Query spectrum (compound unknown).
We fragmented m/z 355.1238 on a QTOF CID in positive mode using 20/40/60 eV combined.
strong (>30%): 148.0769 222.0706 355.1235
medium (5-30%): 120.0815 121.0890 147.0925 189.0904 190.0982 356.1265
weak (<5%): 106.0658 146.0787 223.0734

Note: [M+H]+ assumed; M = 355.1238 - 1.0073 = 354.1165 Da.
Candidates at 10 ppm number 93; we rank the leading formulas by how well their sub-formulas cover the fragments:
C13H13F3N8O +0.2 ppm, 91%
C14H18N4O7 -2.9 ppm, 91%
C18H18N4O2S +4.2 ppm, 91%
Coverage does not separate C18H18N4O2S from C14H18N4O7; the formula is C18H18N4O2S (+4.2 ppm, RDBE 12).
Observed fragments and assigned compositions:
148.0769 C9H10NO+, loss of C9H9N3OS
147.0925 C9H11N2+, loss of C9H8N2O2S
121.0890 C8H11N+, loss of C10H8N3O2S
120.0815 C8H10N+, loss of C10H9N3O2S
106.0658 C7H8N+, loss of C11H11N3O2S
Fragment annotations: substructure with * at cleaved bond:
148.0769 *C(=O)c1ccc(CC)nc1C
121.0890 *c1ccc(CC)nc1C
120.0815 *c1ccc(CC)nc1C
Identified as CCc1ccc(C(=O)Nc2nc(-c3ccc(OC)cc3)ns2)c(C)n1 (molecular formula C18H18N4O2S).
